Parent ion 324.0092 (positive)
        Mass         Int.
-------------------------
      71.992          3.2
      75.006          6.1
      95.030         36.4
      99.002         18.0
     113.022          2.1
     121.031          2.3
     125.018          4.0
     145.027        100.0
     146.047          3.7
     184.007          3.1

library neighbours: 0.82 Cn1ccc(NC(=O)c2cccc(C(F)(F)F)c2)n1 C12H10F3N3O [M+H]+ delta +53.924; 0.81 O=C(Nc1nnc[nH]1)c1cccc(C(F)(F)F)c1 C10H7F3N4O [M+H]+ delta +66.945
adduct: [M+H]+
neutral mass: 323.0010
formula: C10H8F3N3O2S2
smiles: Cc1nnc(NS(=O)(=O)c2ccccc2C(F)(F)F)s1
name: N-(5-methyl-1,3,4-thiadiazol-2-yl)-2-(trifluoromethyl)benzene-1-sulfonamide
instrument: Bruker timsTOF Pro 2
collision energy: 60 eV
ccs: 224.9
